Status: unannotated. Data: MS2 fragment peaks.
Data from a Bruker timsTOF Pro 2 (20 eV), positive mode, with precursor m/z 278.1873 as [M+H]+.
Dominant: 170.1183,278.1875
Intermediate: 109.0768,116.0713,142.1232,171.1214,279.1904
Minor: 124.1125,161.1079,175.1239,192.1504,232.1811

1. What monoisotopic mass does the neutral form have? 277.1790
2. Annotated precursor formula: C15H24N3O2+
3. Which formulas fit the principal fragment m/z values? 192.1504 C11H18N3+, 175.1239 C11H15N2+, 170.1183 C9H16NO2+, 142.1232 C8H16NO+, 116.0713 C5H10NO2+, 109.0768 C6H9N2+
4. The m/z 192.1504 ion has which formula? C11H18N3+
5. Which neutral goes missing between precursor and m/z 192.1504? C4H6O2
6. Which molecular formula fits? C15H23N3O2
7. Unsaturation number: 6
8. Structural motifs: carboxylic acid; tertiary amine; aniline nitrogen; pyridine; piperidine
9. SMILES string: Cc1cccc(NC2CCN(C(CC)C(=O)O)CC2)n1
